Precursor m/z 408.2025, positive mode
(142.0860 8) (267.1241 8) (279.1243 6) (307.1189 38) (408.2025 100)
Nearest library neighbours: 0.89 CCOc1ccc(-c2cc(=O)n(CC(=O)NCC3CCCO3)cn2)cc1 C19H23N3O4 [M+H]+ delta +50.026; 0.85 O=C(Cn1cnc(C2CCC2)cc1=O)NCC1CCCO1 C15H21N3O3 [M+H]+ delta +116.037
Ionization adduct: [M+H]+
Computed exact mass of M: 407.1957
Formulas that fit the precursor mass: C22H33NO2S2 (-0.1 ppm), C22H25N5O3 (-1.3 ppm), C12H31FN5O7P (+1.7 ppm), C12H26ClF4N9 (+4.0 ppm); 43 CHNOPSFCl formulas within 5 ppm
Predicted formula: C22H25N5O3
Formula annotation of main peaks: 307.1189 C17H15N4O2+; 279.1243 C16H15N4O+; 267.1241 C15H15N4O+; 142.0860 C7H12NO2+
Double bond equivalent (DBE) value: 13
In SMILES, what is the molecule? Cc1cc(C)n(-c2nc(-c3ccccc3)cc(=O)n2CC(=O)NCC2CCCO2)n1
Instrument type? Orbitrap ID-X
Collision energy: 20% (normalized)
